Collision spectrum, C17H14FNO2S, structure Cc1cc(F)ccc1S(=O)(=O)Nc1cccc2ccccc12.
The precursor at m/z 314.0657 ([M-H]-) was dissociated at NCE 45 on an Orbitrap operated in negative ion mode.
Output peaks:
141.058;40 C10H7N-
142.065;18 C10H8N-
154.996;68
171.999;20 C7H5FO2S-
250.103;32
314.064;100 C17H13FNO2S-
